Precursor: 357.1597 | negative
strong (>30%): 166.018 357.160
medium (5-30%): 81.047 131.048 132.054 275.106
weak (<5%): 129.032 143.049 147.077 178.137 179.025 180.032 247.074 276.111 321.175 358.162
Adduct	[M-H]-
Formula	C18H23ClN6
Precursor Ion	C18H22ClN6-
Groups	tertiary amine; nitrile; pyridine; piperidine; imidazole; aryl chloride
Smiles	Cc1c(Cl)cnc(NCC2CCCN(C)C2c2cncn2C)c1C#N
Instrument	Bruker timsTOF Pro 2
Collision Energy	40 eV
Ccs	186.0
